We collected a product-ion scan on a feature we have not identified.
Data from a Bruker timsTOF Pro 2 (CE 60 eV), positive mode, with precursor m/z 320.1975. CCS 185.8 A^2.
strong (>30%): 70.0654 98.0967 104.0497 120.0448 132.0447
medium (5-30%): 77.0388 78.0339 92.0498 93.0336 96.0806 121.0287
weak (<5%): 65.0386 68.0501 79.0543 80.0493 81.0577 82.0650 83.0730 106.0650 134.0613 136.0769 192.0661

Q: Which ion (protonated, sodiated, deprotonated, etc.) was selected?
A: [M+H]+
Q: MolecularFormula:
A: C17H25N3O3
Q: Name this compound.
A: 4-(2-methoxyacetamido)-N-methyl-N-(1-methylpiperidin-3-yl)benzamide
Q: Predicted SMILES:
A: C1C(N(C)C(=O)c2ccc(NC(=O)COC)cc2)CCCN1C
